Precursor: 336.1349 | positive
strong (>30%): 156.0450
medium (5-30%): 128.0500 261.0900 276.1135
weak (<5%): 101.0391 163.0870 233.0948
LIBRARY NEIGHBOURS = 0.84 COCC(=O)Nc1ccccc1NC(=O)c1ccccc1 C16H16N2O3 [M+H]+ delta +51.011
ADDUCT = [M+H]+
FORMULA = C19H17N3O3
FRAGMENTS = 276.1135 C17H14N3O+; 156.0450 C10H6NO+; 128.0500 C9H6N+
SMILES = COc1ccc(NC(C)=O)c(NC(=O)c2cccc3cccnc23)c1
INSTRUMENT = Bruker timsTOF Pro 2
COLLISION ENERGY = 40 eV
CCS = 179.3
